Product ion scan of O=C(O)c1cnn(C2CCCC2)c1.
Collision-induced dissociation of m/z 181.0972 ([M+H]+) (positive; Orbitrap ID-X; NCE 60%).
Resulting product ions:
high (over 30%): [41.038 / 42.034 / 69.044 / 69.070 / 95.024 / 113.034]
mid (5 to 30%): [67.054 / 68.013 / 70.028]
low (up to 5%): [96.044 / 135.055]
